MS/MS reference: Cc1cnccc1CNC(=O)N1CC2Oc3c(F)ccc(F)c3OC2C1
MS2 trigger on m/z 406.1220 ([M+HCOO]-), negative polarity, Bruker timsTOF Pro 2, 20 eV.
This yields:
145.011 100
360.121 27
147.056 7
Collision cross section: 196.8
